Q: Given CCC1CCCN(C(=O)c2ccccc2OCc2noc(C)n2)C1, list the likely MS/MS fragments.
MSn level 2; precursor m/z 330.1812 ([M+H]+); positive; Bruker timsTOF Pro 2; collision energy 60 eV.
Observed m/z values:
92.026; 13 | 93.034; 18 "C6H5O+" | 97.040; 9 "C4H5N2O+" | 105.034; 3 "C7H5O+" | 120.021; 7 | 121.029; 100 "C7H5O2+" | 186.055; 5 | 232.134; 4 "C14H18NO2+"
Ion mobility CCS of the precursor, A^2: 175.2
